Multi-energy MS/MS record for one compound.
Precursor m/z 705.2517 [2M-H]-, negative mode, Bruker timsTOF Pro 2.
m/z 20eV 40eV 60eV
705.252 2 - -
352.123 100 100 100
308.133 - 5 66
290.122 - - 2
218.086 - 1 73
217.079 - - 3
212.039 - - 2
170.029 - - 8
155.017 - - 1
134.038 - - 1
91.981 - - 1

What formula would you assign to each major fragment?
352.123 C17H22NO5S-; 308.133 C16H22NO3S-; 218.086 C9H16NO3S-
Elemental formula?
C17H23NO5S
Any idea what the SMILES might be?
O=C(O)c1cccc(CS(=O)(=O)NCC2CCC3(CCCC3)O2)c1
